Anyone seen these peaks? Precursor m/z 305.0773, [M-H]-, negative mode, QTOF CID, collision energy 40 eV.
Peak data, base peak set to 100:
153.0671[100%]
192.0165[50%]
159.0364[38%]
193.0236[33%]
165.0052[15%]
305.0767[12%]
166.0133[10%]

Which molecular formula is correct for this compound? C15H15FN2O2S. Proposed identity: N-[5-(4-fluorophenyl)-1,3-thiazol-2-yl]-2-methyloxolane-3-carboxamide. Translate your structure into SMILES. CC1OCCC1C(=O)Nc1ncc(-c2ccc(F)cc2)s1.
